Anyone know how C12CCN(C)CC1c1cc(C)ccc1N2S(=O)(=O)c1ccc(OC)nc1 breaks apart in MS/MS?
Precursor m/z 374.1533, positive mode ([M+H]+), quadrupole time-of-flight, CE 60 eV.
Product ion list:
82.0655   193; 131.0725   317; 132.0817   566; 133.0879   631; 143.0736   293; 144.0812   1000; 146.0970   260; 156.0814   110; 158.0972   917; 170.0959   186; 172.1134   344; 187.1221   345
CCS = 187.4
